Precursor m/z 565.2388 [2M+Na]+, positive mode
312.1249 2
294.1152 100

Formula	C13H21NO3S
Precursor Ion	C26H42N2NaO6S2+
Instrument	Bruker timsTOF Pro 2
Collision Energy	20/40/60 eV combined
Ccs	238.3
